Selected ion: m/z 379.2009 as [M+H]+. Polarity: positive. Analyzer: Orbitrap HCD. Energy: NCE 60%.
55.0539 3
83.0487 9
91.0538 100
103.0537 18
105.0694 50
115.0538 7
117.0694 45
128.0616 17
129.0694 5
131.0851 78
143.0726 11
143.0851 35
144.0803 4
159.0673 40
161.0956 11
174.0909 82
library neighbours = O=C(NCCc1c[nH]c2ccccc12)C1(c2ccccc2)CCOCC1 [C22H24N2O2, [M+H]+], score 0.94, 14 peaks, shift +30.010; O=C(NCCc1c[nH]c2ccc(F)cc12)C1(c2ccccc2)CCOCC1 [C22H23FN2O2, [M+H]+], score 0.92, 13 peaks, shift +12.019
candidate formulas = C20H30ClF3O (-0.3 ppm), C13H24F2N8O3 (-0.8 ppm), C23H26N2O3 (-1.9 ppm), C15H28ClFN6O2 (-2.7 ppm), C12H28F2N4O7 (+2.7 ppm); 31 CHNOPSFCl formulas within 5 ppm
formula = C23H26N2O3
precursor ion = C23H27N2O3+
fragments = 174.0909 C11H12NO+; 159.0673 C10H9NO+; 143.0851 C11H11+; 131.0851 C10H11+; 117.0694 C9H9+; 105.0694 C8H9+; 103.0537 C8H7+; 91.0538 C7H7+
groups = amide, methoxy, benzene ring, indole
smiles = COc1ccc2[nH]cc(CCNC(=O)C3(c4ccccc4)CCOCC3)c2c1
